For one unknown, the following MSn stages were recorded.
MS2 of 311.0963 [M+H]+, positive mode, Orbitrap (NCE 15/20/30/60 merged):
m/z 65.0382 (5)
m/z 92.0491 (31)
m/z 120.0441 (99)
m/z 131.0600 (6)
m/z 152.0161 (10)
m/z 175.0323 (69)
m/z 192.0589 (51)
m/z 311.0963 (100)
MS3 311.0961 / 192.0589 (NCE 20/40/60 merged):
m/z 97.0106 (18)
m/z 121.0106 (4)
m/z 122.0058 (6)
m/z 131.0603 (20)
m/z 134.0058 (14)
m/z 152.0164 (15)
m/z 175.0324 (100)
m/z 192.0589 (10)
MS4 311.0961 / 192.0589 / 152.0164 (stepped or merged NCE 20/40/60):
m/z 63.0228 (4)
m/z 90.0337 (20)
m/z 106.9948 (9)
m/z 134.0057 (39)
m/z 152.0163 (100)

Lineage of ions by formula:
C16H15N4OS+, minus C7H5NO gives C9H10N3S+
1. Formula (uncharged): C16H14N4OS
2. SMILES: O=C(Cc1cccnc1)NCc1nccnc1-c1ccsc1
